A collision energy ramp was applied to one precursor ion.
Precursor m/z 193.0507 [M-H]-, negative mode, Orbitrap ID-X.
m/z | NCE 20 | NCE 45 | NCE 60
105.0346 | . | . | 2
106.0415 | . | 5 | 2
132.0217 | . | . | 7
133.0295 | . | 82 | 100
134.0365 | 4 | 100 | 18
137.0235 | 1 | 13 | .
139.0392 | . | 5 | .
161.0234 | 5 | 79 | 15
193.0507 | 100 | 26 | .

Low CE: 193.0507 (C10H9O4-) most intense. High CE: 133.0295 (C8H5O2-) most intense.
1. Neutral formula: C10H10O4
2. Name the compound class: Cinnamic acids and derivatives
3. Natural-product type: Shikimates and Phenylpropanoids / Phenylpropanoids (C6-C3)
4. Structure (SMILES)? COC(=O)C=Cc1ccc(O)c(O)c1
5. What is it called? Methyl caffeate
